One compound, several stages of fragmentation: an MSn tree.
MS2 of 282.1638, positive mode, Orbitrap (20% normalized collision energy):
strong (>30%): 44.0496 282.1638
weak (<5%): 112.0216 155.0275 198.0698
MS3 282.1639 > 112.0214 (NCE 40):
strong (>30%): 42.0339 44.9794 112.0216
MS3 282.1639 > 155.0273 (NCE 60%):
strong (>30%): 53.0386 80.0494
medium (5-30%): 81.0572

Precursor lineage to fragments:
C14H24N3OS+ -(C8H17N)-> C6H7N2OS+
Give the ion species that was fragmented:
[M+H]+
Molecular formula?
C14H23N3OS
Which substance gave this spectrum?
Xanomeline
Translate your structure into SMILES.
CCCCCCOc1nsnc1C1=CCCN(C)C1
